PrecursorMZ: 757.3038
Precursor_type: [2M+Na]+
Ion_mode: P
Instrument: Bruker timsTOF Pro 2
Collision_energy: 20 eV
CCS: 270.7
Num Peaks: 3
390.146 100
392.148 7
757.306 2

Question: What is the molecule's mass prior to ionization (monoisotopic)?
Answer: 367.1566
Question: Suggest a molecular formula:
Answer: C17H25N3O4S
